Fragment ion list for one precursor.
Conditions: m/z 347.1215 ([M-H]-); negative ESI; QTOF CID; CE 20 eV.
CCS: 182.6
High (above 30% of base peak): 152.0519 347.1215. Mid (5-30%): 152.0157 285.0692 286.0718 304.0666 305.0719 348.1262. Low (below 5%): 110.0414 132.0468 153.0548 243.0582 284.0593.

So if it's [M-H]-, the molecule itself is 347.1215 + 1.0073 = 348.1288 Da.
Within 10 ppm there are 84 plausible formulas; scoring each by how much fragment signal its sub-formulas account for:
C18H18F2N2O3 +0.7 ppm, 83%
C11H18F2N8OS -1.3 ppm, 83%
C14H17FN8S +2.0 ppm, 78%
C12H19F2N6O2P +3.6 ppm, 81%
C21H17FN2O2 +3.9 ppm, 81%
Coverage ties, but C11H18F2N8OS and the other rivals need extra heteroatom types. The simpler C18H18F2N2O3 is right (+0.7 ppm; RDBE 10).
The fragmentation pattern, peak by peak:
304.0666 C15H10F2N2O3-, loss of C3H7
285.0692 C15H10FN2O3-, loss of C3H7F
152.0519 C8H7FNO-, loss of C10H10FNO2
152.0157 C7H3FNO2-, loss of C11H14FNO
Substructure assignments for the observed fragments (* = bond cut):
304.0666 *Oc1ccc(F)cc1NC(=O)c1cc(NC(C)=O)ccc1F
152.0519 *c1cc(NC(C)=O)ccc1F
152.0157 *Oc1ccc(F)cc1NC(*)=O
The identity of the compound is Fc1ccc(NC(C)=O)cc1C(=O)Nc1cc(F)ccc1OC(C)C, formula C18H18F2N2O3.
